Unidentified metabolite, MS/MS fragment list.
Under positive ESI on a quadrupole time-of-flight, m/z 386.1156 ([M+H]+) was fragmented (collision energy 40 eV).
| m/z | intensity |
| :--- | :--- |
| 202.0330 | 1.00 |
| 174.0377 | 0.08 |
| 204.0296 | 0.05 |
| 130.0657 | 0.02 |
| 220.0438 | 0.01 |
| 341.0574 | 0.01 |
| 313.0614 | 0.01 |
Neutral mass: 385.1072
Molecular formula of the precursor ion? C17H19F3N3O2S+
Assign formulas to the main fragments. 174.0377 C10H8NS+
Formula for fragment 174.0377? C10H8NS+
m/z 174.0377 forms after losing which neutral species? C7H11F3N2O2
Elemental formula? C17H18F3N3O2S
Degrees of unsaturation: 9
What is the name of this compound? N,N-dimethyl-2-{1-[2-(4-methylphenyl)-1,3-thiazol-4-yl]-N-(2,2,2-trifluoroethyl)formamido}acetamide
Suggested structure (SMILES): Cc1ccc(-c2nc(C(=O)N(CC(=O)N(C)C)CC(F)(F)F)cs2)cc1
